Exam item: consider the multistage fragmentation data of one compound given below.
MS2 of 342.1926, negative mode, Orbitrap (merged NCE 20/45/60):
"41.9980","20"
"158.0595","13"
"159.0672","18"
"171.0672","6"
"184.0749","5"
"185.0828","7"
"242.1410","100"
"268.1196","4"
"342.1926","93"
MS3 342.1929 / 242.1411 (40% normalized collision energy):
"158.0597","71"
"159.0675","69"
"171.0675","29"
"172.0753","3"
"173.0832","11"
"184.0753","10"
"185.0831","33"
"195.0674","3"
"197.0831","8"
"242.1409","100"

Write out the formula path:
C18H24N5O2-, minus C5H8O2 gives C13H16N5-
ADDUCT: [M-H]-
FORMULA: C18H25N5O2
SMILES: c1cnccc1-c1cc(N2CCCN(C(=O)OC(C)(C)C)CC2)n[nH]1
